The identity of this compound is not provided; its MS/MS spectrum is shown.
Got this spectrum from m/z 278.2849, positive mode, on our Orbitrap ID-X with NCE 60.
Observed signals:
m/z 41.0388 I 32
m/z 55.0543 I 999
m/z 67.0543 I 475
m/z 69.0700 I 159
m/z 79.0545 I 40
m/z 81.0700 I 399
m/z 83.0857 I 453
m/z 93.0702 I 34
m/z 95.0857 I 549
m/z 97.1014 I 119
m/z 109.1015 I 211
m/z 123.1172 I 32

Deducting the [M+H]+ adduct from the precursor gives 278.2849 - 1.0073 = 277.2776 Da.
One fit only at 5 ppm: C19H35N (error +2.4 ppm, ring plus double bond equivalents 3).
Major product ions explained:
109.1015 C8H13+, loss of C11H23N
95.0857 C7H11+, loss of C12H25N
83.0857 C6H11+, loss of C13H25N
81.0700 C6H9+, loss of C13H27N
69.0700 C5H9+, loss of C14H27N
67.0543 C5H7+, loss of C14H29N
55.0543 C4H7+, loss of C15H29N
Class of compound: Organoheterocyclic compounds > Piperidines
Conclusion: Perhexiline, C19H35N, C1CCC(C(CC2CCCCN2)C2CCCCC2)CC1.
